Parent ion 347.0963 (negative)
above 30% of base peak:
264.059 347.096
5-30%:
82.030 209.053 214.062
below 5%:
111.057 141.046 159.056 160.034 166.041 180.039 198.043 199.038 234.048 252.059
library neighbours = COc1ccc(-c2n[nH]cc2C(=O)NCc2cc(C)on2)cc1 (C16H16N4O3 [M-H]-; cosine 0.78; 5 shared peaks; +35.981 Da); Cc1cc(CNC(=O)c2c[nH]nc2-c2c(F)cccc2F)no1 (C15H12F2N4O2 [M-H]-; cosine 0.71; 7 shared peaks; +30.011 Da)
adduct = [M-H]-
candidate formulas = C16H14F2N4O3 (+0.5 ppm), C9H14F2N10OS (-1.5 ppm), C11H23ClF2N4S2 (+4.3 ppm), C11H20F3N2O5P (-7.5 ppm), C9H17FN10S2 (-7.9 ppm); 101 CHNOPSFCl formulas within 10 ppm
formula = C16H14F2N4O3
smiles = Cc1cc(CNC(=O)c2c[nH]nc2-c2cccc(OC(F)F)c2)no1
instrument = Bruker timsTOF Pro 2
collision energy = stepped 20/40/60 eV
ccs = 180.6
